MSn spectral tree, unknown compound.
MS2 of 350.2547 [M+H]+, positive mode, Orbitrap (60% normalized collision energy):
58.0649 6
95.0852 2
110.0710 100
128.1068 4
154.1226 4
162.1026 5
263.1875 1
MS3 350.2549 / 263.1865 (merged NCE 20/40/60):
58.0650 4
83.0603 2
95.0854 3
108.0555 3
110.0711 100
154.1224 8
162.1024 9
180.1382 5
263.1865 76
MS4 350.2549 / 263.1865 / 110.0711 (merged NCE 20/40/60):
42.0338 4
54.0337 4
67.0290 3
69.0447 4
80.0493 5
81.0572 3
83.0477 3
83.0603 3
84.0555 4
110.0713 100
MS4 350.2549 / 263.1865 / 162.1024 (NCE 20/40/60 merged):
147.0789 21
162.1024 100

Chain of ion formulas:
C18H32N5O2+, minus C4H9NO gives C14H23N4O+, minus C9H15NO gives C5H8N3+
C18H32N5O2+, minus C4H9NO gives C14H23N4O+, minus C5H11NO gives C9H12N3+
- Formula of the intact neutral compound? C18H31N5O2
- Output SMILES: CC1Nc2ccnn2C(C)C1CCC(=O)NCC(C)N1CCOCC1
